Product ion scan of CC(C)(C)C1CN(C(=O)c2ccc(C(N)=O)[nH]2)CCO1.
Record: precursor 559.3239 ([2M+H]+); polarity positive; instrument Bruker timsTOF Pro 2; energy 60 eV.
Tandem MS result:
mz:263.140 int:100 <C14H19N2O3+>;
mz:193.061 int:87 <C9H9N2O3+>;
mz:164.034 int:33 <C8H6NO3+>;
mz:163.051 int:68 <C8H7N2O2+>;
mz:144.139 int:81 <C8H18NO+>;
mz:137.036 int:14 <C6H5N2O2+>;
mz:120.009 int:87 <C6H2NO2+>;
mz:74.060 int:18 <C3H8NO+>
CCS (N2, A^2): 239.4
